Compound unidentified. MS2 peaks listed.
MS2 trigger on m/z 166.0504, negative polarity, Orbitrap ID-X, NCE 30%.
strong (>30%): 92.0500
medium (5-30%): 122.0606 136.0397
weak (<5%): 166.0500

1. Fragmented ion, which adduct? [M-H]-
2. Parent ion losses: CH2O (formaldehyde) to 136.0397; CO2 (carbon dioxide) to 122.0606
3. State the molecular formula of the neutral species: C8H9NO3
4. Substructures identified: carboxylic acid
5. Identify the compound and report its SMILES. O=C(O)c1cc2c([nH]1)CCOC2
